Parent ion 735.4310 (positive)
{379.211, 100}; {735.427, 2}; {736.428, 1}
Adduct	[2M+Na]+
Neutral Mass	356.2212
Formula	C20H28N4O2
Precursor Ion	C40H56N8NaO4+
Instrument	Bruker timsTOF Pro 2
Collision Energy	20 eV
Ccs	277.0
